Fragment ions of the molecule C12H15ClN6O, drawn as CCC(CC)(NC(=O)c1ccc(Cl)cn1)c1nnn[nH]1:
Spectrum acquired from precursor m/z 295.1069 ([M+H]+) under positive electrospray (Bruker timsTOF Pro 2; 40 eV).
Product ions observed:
≤ 5 %: m/z 76.020; 81.071; 96.081; 130.006; 139.006; 139.098
5–30 %: m/z 79.055; 111.092; 157.017
> 30 %: m/z 111.995; 139.991
